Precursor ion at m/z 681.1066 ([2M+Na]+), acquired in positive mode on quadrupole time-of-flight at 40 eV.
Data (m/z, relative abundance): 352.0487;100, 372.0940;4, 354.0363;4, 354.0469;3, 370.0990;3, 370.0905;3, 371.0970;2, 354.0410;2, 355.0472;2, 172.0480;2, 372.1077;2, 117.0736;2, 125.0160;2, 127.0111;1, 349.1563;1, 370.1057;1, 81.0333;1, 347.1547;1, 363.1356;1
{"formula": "C14H11N5O3S", "rdbe": "12", "groups": "thioether, furan", "name": "3-[({4-[(furan-2-yl)methyl]-4H-1,2,4-triazol-3-yl}sulfanyl)methyl]-5-(furan-3-yl)-1,2,4-oxadiazole", "smiles": "c1coc(Cn2cnnc2SCc2noc(-c3ccoc3)n2)c1"}
